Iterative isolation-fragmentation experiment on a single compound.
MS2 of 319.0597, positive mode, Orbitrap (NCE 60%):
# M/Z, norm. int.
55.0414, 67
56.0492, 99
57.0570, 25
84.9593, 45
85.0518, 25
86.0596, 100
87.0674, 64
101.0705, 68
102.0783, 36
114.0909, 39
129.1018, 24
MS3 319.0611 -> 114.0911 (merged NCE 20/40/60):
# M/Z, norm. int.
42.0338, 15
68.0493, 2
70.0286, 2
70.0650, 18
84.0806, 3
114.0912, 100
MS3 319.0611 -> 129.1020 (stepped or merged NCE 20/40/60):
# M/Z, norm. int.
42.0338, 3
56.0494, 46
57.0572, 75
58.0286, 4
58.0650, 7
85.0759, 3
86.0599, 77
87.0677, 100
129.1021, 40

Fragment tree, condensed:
C13H17Cl2N2O3+ -(C7H4Cl2O2)-> C6H13N2O+
What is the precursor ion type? [M+H]+. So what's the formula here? C13H16Cl2N2O3. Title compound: 2-(2,4-dichlorophenoxy)-N-morpholin-4-ylpropanamide. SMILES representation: CC(Oc1ccc(Cl)cc1Cl)C(=O)NN1CCOCC1.
